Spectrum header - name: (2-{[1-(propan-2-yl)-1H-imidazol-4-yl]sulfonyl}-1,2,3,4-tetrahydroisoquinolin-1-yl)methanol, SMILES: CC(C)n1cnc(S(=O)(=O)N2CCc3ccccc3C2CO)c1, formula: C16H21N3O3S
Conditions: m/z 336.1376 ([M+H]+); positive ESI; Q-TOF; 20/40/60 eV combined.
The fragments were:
mz Int. assignment
145.0893 1.00 C10H11N+
336.1386 0.45 C16H22N3O3S+
130.0657 0.28 C9H8N+
144.0813 0.18 C10H10N+
159.0595 0.15
318.1275 0.11 C16H20N3O2S+
119.0860 0.11 C9H11+
117.0692 0.10 C9H9+
CCS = 178.9
